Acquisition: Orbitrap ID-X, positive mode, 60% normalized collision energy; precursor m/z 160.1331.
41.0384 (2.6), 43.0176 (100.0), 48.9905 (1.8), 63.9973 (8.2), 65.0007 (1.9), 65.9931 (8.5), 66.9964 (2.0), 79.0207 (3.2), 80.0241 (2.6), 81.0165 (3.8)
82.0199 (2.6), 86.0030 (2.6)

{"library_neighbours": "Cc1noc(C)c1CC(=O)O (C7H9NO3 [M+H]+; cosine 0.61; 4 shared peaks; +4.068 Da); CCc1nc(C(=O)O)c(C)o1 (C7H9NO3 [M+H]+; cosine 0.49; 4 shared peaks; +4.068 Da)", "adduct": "[M]+", "formula": "C8H18NO2+", "class": "Organonitrogen compounds / Quaternary ammonium salts", "groups": "ester; quaternary ammonium", "name": "CAS-62-51-1", "smiles": "CC(=O)OC(C)C[N+](C)(C)C"}
